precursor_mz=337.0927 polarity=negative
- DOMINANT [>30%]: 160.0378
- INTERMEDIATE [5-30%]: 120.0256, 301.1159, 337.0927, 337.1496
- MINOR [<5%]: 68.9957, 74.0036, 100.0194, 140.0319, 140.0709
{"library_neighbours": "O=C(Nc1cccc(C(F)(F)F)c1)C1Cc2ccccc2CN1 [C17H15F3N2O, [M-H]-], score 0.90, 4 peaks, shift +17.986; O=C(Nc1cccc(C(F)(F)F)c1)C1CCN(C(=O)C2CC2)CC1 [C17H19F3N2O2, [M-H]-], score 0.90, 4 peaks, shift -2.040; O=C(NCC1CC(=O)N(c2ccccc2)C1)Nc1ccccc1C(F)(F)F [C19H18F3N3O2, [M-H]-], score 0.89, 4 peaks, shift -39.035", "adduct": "[M+Cl]-", "candidate_formulas": "C8H19FN4O7 (-1.6 ppm), C12H14N8O2 (-2.2 ppm), C14H17F3N2O2 (-3.0 ppm); 18 CHNOPSFCl formulas within 5 ppm", "formula": "C14H17F3N2O2", "smiles": "O=C(NCCC(O)C1CC1)Nc1cccc(C(F)(F)F)c1", "instrument": "Orbitrap ID-X, MSn scans merged into one pseudo-MS2", "collision_energy": "stepped or merged NCE 20/30/40/60"}
